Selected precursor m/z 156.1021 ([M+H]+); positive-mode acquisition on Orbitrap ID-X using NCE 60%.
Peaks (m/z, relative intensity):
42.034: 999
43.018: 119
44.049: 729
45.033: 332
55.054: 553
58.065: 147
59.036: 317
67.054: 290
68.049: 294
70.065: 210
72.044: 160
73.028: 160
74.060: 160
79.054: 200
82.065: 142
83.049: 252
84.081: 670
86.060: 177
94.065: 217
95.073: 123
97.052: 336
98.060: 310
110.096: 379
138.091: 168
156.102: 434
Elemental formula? C8H13NO2. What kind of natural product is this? Alkaloids > Ornithine alkaloids > Tropane alkaloids. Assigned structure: CN1C2CC(O)CC1C1OC12. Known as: Scopine. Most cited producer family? Solanaceae.
